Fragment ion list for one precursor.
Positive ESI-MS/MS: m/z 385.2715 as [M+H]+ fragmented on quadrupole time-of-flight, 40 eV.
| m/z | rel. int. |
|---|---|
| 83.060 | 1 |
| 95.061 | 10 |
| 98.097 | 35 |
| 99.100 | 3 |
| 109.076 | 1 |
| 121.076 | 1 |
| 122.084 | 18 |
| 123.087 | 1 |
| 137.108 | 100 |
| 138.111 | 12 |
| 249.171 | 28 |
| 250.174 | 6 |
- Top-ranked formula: C21H32N6O
- Report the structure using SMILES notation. CC(=O)N(Cc1cncnc1)C1CCCN(Cc2c[nH]nc2C(C)(C)C)CC1
